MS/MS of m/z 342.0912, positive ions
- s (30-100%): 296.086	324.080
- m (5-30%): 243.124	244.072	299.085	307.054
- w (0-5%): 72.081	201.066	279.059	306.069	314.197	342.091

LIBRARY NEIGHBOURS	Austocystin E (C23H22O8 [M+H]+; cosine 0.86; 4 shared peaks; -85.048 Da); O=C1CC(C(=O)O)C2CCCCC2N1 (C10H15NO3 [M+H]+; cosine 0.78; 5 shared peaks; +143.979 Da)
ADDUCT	[M+H]+
FORMULA	C17H15N3O3S
NEUTRAL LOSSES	H2O (water) to 324.080; H4O2 (two waters) to 306.069; CH2O2 (formic acid (or H2O + CO)) to 296.086
RDBE	12
GROUPS	carboxylic acid; amide; benzene ring; thiophene; pyrazole
SMILES	O=C(Cc1cccs1)NCc1cccc(-n2ccc(C(=O)O)n2)c1
INSTRUMENT	Orbitrap ID-X
COLLISION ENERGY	NCE 20
